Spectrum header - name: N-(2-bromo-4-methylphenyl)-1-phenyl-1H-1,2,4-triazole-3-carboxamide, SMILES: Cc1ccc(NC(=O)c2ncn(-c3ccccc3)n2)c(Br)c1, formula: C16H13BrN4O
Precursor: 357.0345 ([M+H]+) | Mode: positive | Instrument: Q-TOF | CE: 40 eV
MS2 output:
strong (>30%): 172.0512
medium (5-30%): 117.0455 190.0614
weak (<5%): 77.0392 339.0241
